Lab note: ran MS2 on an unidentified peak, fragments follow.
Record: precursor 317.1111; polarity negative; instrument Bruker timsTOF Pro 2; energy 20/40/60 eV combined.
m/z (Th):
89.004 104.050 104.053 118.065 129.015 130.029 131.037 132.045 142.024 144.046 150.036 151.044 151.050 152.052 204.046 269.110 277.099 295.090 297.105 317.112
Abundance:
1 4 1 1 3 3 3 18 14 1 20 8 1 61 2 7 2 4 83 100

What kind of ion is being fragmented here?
[M-H]-
Neutral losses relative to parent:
FH (hydrogen fluoride) to 297.105
Best-fit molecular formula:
C17H16F2N2O2
Annotated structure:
O=C(NCCc1c(F)cc(O)cc1F)C1CC1c1cccnc1
Which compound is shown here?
rac-(1R,2R)-N-[2-(2,6-difluoro-4-hydroxyphenyl)ethyl]-2-(pyridin-3-yl)cyclopropane-1-carboxamide
